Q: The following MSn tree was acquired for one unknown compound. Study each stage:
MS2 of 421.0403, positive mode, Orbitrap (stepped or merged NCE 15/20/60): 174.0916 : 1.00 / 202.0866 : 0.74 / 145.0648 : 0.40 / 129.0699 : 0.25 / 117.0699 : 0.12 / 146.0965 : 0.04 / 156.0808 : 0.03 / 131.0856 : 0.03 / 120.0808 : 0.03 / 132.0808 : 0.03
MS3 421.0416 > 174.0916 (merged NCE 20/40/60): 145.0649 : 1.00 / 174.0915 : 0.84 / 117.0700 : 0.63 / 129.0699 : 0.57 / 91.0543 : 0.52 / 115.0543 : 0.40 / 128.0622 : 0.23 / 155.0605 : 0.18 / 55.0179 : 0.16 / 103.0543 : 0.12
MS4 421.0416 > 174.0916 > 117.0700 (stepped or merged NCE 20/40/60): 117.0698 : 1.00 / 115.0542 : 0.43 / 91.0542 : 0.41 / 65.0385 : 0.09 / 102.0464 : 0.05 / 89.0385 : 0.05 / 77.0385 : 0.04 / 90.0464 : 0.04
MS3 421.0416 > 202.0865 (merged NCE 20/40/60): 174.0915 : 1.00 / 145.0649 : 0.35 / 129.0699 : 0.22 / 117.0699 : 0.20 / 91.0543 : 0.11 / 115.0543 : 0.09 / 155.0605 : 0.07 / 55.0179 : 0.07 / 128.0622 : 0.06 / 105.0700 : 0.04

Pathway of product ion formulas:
C18H18IN2O2+ -(C7H6INO)-> C11H12NO+ -(C2H3NO)-> C9H9+
C18H18IN2O2+ -(C6H6IN)-> C12H12NO2+
{"adduct": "[M+H]+", "formula": "C18H17IN2O2", "smiles": "O=C(CN1CC(c2ccccc2)CC1=O)Nc1ccccc1I"}
